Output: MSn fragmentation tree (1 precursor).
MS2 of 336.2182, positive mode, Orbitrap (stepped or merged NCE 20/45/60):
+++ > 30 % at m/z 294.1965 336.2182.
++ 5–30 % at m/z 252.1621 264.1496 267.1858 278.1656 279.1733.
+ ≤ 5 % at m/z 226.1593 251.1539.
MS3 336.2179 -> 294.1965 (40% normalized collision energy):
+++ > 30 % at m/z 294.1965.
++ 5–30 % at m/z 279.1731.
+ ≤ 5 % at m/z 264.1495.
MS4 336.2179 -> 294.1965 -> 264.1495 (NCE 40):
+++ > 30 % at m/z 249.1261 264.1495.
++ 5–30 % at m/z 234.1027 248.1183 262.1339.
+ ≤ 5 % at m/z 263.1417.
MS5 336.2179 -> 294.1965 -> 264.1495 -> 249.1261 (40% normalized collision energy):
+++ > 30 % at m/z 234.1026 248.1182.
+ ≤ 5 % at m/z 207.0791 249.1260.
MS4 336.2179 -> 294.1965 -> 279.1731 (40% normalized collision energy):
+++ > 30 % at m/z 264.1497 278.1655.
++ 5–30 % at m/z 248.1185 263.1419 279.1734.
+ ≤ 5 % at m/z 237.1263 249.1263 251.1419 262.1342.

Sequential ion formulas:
C20H26N5+ -(CH2N2)-> C19H24N3+ -(C2H6)-> C17H18N3+ -(CH3)-> C16H15N3+
C20H26N5+ -(CH2N2)-> C19H24N3+ -(CH3)-> C18H21N3+
adduct	[M+H]+
formula	C20H25N5
smiles	CC(C)(C)c1ccnc(-c2cc(C(C)(C)C)cc(C(N)=NC#N)n2)c1
